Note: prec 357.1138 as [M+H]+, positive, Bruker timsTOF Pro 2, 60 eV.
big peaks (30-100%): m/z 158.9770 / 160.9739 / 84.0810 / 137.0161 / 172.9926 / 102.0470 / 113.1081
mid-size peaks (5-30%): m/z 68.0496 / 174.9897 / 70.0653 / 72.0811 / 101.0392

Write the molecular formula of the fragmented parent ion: C17H23Cl2N2O2+. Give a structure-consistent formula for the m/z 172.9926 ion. C8H7Cl2+. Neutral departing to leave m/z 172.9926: C9H16N2O2. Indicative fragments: 70.0653 = pyrrolinium (proline/pyrrolidine immonium). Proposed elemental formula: C17H22Cl2N2O2. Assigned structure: O=C(CCc1ccc(Cl)cc1Cl)N1CC(O)C(N2CCCC2)C1.
